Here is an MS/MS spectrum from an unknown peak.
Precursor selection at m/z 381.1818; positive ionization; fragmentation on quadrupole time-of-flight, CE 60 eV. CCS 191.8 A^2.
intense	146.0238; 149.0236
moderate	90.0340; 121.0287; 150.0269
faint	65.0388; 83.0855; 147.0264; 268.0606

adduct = [M+H]+
neutral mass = 380.1736
precursor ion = C22H25N2O4+
fragments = 149.0236 C8H5O3+; 146.0238 C8H4NO2+; 121.0287 C7H5O2+; 90.0340 C6H4N+; 65.0388 C5H5+
formula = C22H24N2O4
rdbe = 12
groups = amide, benzene ring
smiles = CN(C(=O)c1ccccc1NC(=O)c1cccc2c1OCO2)C1CCCCC1
name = N-{2-[cyclohexyl(methyl)carbamoyl]phenyl}-1,3-dioxaindane-4-carboxamide
